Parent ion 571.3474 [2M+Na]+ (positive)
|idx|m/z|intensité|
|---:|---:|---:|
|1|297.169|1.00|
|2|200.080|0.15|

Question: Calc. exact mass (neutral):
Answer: 274.1794
Question: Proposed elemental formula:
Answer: C15H22N4O
Question: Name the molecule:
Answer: 1-({5H,6H,7H,8H-imidazo[1,2-a]pyridin-2-yl}methyl)-3,3-bis(prop-2-en-1-yl)urea
Question: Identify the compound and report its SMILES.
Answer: C(C=C)N(CC=C)C(=O)NCc1cn2c(n1)CCCC2
Question: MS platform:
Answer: Bruker timsTOF Pro 2
Question: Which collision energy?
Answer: 20/40/60 eV combined
Question: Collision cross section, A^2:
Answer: 239.0
